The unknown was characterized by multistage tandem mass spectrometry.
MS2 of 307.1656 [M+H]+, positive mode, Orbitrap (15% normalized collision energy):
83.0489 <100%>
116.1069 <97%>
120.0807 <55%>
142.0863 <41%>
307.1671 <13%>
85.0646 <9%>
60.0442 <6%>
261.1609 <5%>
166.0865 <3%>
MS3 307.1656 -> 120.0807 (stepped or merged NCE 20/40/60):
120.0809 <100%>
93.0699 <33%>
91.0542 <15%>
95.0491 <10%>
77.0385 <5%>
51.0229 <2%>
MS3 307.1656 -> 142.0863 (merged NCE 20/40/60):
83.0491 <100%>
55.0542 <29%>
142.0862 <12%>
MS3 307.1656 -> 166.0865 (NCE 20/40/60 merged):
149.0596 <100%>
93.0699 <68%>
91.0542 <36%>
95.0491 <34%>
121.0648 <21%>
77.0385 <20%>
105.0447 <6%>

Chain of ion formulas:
C16H23N2O4+ -(C8H13NO4)-> C8H10N+
C16H23N2O4+ -(C9H11NO2)-> C7H12NO2+
C16H23N2O4+ -(C7H11NO2)-> C9H12NO2+
Elemental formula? C16H22N2O4. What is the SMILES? Cc1cccc(C(NC(=O)N(C)C2CCOCC2)C(=O)O)c1.
